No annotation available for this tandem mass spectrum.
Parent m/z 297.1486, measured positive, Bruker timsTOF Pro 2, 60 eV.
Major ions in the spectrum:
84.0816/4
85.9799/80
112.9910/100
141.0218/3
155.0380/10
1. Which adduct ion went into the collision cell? [M+H]+
2. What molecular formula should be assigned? C14H21ClN4O
3. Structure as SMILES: CNC1CCN(C(=O)c2nc(C(C)C)ncc2Cl)CC1
